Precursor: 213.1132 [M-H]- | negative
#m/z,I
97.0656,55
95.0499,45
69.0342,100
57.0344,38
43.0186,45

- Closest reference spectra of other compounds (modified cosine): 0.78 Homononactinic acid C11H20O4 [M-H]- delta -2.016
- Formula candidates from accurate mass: C11H18O4 (-0.2 ppm)
- Based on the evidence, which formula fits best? C11H18O4
- Peak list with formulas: 97.0656 C6H9O-, 95.0499 C6H7O-, 69.0342 C4H5O-, 57.0344 C3H5O-, 43.0186 C2H3O-
- What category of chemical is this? Lipids and lipid-like molecules > Fatty Acyls > Fatty acids and conjugates
- Suggested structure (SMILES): O=C(O)C=CCCCCCCCC(=O)O
- Name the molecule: (E)-2-Undecenedioic acid
- Which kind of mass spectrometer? Orbitrap ID-X
- Collision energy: NCE 60
